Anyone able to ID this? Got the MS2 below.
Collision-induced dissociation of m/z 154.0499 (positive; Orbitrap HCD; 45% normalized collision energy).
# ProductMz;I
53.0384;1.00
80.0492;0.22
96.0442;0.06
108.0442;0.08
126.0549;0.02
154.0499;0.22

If [M+H]+ is correct, the neutral compound is 154.0499 - 1.0073 = 153.0426 Da.
Candidates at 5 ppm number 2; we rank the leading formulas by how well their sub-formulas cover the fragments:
C7H7NO3 +0.2 ppm, 100%
C5H9F2NS +1.6 ppm, 72%
The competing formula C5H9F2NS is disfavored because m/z 108.0442, explained by C7H7NO3 as C6H6NO+, is not a subformula ion of it.
best_formula=C7H7NO3 ppm_error=+0.2 rdbe=5
Here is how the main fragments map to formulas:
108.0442 C6H6NO+, loss of formic acid (or H2O + CO) (CH2O2)
96.0442 C5H6NO+, loss of C2H2O2
80.0492 C5H6N+, loss of C2H2O3
Here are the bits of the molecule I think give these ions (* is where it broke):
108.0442 *c1coc(C2CC2)n1
These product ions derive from O=C(O)c1coc(C2CC2)n1, molecular formula C7H7NO3.
